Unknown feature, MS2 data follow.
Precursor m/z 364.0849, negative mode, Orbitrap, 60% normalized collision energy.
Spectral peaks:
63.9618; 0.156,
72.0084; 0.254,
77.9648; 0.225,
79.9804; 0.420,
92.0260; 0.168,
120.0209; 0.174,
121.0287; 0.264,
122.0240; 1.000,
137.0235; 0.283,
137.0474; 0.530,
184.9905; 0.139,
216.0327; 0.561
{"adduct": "[M-H]-", "formula": "C17H19NO6S", "smiles": "C(Cc1ccccc1)(NS(=O)(=O)c1cc(OC)ccc1OC)C(=O)O"}
